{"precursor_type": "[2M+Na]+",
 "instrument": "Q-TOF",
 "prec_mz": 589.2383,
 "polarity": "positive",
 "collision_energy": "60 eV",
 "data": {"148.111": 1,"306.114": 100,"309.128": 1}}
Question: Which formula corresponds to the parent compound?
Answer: C14H21NO3S
Question: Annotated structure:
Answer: Cc1cc(S(=O)(=O)N2CC3CCCCC3C2)c(C)o1
Question: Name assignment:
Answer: 2-[(2,5-dimethylfuran-3-yl)sulfonyl]-octahydro-1H-isoindole
